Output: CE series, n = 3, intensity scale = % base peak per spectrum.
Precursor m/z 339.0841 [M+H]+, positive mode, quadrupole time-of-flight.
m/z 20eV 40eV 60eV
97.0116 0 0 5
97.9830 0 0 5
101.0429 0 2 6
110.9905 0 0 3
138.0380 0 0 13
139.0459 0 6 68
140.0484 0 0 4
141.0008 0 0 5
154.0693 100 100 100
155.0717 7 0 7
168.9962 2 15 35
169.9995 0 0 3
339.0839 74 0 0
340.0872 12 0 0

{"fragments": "168.9962 C7H5O3S+; 154.0693 C8H12NS+; 139.0459 C7H9NS+; 138.0380 C7H8NS+", "formula": "C15H18N2O3S2", "smiles": "CCc1nc(CCNC(=O)c2ccc(C(=O)OC)s2)sc1C"}
